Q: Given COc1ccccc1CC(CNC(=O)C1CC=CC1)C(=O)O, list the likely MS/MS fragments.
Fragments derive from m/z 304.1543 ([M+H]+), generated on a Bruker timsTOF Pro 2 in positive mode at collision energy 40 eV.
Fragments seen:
* {91.055, 999} (C7H7+)
* {107.050, 108} (C7H7O+)
* {115.055, 111} (C9H7+)
* {117.071, 125} (C9H9+)
* {119.086, 212} (C9H11+)
* {121.066, 526} (C8H9O+)
* {131.050, 45} (C9H7O+)
* {132.058, 220} (C9H8O+)
* {135.081, 120} (C9H11O+)
* {147.081, 803} (C10H11O+)
* {163.076, 66} (C10H11O2+)
* {175.076, 827} (C11H11O2+)
Ion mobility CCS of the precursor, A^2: 166.7
